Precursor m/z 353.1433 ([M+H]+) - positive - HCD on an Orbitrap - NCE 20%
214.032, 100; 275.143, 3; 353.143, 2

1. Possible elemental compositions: C19H26ClO2P (+0.4 ppm), C19H20N4OS (+0.7 ppm), C13H25ClF4N2S (-0.8 ppm), C10H20F4N4O5 (-2.7 ppm); 39 CHNOPSFCl formulas within 5 ppm
2. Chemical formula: C19H20N4OS
3. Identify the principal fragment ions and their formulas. 214.032 C12H8NOS+
4. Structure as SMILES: Cc1[nH]ncc1CCCNCc1ccc(-c2nc3ccccc3s2)o1
